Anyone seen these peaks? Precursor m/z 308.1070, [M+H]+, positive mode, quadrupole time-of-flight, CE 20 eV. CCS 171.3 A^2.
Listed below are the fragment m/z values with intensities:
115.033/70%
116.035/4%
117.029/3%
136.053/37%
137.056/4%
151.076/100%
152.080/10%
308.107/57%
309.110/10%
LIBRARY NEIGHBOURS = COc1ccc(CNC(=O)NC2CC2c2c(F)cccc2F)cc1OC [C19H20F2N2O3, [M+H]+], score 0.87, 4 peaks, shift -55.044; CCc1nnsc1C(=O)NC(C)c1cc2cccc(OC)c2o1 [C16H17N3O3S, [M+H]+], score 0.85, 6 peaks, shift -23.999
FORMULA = C14H17N3O3S
PRECURSOR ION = C14H18N3O3S+
FRAGMENTS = 151.076 C9H11O2+, 115.033 C4H7N2S+
RDBE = 8
SMILES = CCc1nnsc1C(=O)NCc1cccc(OC)c1OC
NAME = N-[(2,3-dimethoxyphenyl)methyl]-4-ethyl-1,2,3-thiadiazole-5-carboxamide
